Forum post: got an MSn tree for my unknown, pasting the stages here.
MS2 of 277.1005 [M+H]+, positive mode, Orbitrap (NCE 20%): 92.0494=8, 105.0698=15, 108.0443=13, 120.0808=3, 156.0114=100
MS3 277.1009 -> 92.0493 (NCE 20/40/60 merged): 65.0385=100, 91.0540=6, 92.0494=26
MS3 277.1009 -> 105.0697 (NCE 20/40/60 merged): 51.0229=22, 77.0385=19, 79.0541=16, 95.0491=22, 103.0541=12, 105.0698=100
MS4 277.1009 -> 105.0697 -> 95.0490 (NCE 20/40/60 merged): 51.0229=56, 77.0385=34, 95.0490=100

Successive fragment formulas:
C14H17N2O2S+ -(C8H11NO2S)-> C6H6N+
C14H17N2O2S+ -(C6H8N2O2S)-> C8H9+
- Neutral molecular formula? C14H16N2O2S
- Superclass/class: Benzenoids > Benzene and substituted derivatives > Benzenesulfonamides
- Report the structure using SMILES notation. Nc1ccc(S(=O)(=O)NCCc2ccccc2)cc1
